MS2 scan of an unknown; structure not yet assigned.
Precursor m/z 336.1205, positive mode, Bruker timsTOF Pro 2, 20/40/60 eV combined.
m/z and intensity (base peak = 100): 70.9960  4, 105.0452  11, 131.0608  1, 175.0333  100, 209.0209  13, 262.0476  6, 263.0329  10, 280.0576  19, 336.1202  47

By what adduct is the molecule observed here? [M+H]+. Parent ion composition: C16H22N3OS2+. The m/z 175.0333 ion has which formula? C9H7N2S+. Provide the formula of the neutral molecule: C16H21N3OS2. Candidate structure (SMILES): CC(C)(C)NC(=O)CCSCc1csc(-c2ccccn2)n1.
